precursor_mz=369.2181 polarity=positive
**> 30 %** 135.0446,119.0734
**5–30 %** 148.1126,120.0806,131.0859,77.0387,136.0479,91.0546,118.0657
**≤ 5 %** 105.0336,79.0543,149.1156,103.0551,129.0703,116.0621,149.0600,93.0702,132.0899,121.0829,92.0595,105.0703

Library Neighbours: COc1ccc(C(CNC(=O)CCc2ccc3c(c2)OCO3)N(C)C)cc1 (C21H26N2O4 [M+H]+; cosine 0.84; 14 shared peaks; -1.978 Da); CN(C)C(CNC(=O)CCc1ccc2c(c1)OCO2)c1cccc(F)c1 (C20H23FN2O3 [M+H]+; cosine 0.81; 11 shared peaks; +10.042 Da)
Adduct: [M+H]+
Neutral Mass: 368.2100
Formula: C22H28N2O3
Fragments: 148.1126 C10H14N+; 135.0446 C8H7O2+; 131.0859 C10H11+; 119.0734 C8H9N+; 77.0387 C6H5+
Groups: amide; tertiary amine; benzene ring
Smiles: CCc1ccc(C(CNC(=O)CCc2ccc3c(c2)OCO3)N(C)C)cc1
Instrument: Bruker timsTOF Pro 2
Collision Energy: 60 eV
Ccs: 189.1
